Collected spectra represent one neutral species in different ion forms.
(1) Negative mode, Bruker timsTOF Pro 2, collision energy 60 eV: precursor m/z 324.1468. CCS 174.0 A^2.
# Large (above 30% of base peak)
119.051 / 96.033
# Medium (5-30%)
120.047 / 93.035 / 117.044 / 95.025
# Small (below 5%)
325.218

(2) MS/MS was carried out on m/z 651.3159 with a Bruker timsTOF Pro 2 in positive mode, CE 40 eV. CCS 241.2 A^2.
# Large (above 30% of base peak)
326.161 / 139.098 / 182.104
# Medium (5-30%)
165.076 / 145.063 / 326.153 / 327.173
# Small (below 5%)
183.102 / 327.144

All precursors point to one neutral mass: 325.1541 from 324.1468 as [M-H]-; 325.1543 from 651.3159 as [2M+H]+.
Candidate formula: C17H19N5O2
What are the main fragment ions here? from the [M-H]- precursor, 119.051 C8H7O-
Predicted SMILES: CC(NC(=O)NCc1nnc2n1CCC2)c1cc2ccccc2o1
